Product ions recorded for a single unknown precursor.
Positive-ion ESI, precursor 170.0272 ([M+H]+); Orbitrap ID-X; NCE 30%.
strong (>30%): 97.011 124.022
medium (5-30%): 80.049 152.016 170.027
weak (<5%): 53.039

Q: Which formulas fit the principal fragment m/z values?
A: 152.016 C7H6NOS+, 124.022 C6H6NS+
Q: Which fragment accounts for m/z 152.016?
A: C7H6NOS+
Q: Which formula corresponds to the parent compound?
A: C7H7NO2S
Q: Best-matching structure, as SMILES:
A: O=C(O)c1ncsc1C1CC1
